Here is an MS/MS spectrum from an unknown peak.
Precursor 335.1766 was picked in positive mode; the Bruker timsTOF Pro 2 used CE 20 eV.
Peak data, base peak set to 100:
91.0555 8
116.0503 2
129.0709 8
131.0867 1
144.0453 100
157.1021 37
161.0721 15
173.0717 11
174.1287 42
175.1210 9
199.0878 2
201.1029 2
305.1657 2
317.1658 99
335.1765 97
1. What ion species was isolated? [M+H]+
2. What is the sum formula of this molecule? C21H22N2O2
3. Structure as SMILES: N#CCc1cccc(C(=O)N2CCCC2(CO)Cc2ccccc2)c1
